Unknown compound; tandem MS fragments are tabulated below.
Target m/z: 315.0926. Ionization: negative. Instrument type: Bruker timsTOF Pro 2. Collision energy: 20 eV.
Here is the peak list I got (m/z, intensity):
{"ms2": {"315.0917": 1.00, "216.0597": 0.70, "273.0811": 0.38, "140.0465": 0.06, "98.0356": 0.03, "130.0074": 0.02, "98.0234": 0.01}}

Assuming [M-H]-, subtracting the adduct gives 315.0926 + 1.0073 = 316.0999 Da for the neutral.
Formula: C15H16N4O2S, +1.5 ppm, RDBE 10 (one of 60 candidates at 10 ppm).
Explaining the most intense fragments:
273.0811 C13H13N4OS-, loss of ketene (C2H2O)
216.0597 C11H10N3S-, loss of C4H5NO2
For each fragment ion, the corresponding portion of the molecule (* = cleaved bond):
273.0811 *NCC(=O)Nc1nnc(C2(c3ccccc3)CC2)s1
216.0597 *Nc1nnc(C2(c3ccccc3)CC2)s1
The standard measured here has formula C15H16N4O2S and structure CC(=O)NCC(=O)Nc1nnc(C2(c3ccccc3)CC2)s1.
